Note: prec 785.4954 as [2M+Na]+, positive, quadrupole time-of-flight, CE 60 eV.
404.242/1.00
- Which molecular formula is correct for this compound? C22H31N5O
